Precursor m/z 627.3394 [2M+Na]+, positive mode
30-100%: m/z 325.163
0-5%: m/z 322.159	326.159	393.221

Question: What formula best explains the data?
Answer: C16H22N4O2
Question: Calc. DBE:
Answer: 8
Question: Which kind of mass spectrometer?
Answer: Bruker timsTOF Pro 2
Question: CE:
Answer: 20/40/60 eV combined
Question: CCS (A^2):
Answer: 248.1
